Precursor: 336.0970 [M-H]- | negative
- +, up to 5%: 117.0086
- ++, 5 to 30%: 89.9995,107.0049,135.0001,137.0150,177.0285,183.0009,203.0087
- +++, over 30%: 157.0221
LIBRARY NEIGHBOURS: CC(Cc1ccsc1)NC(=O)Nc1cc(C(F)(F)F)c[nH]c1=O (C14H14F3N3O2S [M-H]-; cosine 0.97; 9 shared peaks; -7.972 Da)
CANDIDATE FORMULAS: C16H14F3N3O2 (+1.4 ppm), C8H18F3N5O4S (+3.3 ppm), C9H17FN7O4P (-6.2 ppm); 72 CHNOPSFCl formulas within 10 ppm
FORMULA: C16H14F3N3O2
PRECURSOR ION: C16H13F3N3O2-
SMILES: O=C(Nc1cc(C(F)(F)F)c[nH]c1=O)NC1CC1c1ccccc1
NAME: 1-[2-oxo-5-(trifluoromethyl)-1,2-dihydropyridin-3-yl]-3-(2-phenylcyclopropyl)urea
INSTRUMENT: Bruker timsTOF Pro 2
COLLISION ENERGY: 60 eV
CCS: 178.4
